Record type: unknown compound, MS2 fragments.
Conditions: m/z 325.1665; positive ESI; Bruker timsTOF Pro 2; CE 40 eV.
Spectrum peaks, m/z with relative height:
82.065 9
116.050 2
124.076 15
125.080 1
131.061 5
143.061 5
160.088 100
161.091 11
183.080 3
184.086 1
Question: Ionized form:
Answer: [M+H]+
Question: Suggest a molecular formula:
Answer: C18H20N4O2
Question: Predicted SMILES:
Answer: [nH]1ccnc1-c1ccccc1NC(=O)CC(C)c1c(C)noc1C
